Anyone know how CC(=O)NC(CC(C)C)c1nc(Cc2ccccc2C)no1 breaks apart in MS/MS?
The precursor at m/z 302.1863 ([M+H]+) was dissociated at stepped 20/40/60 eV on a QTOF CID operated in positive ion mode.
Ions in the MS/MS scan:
m/z: 86.097; Int: 0.85 / m/z: 105.071; Int: 0.97 / m/z: 120.082; Int: 0.16 / m/z: 128.108; Int: 0.26 / m/z: 132.069; Int: 0.34 / m/z: 147.093; Int: 1.00 / m/z: 260.177; Int: 0.12 / m/z: 302.187; Int: 0.12
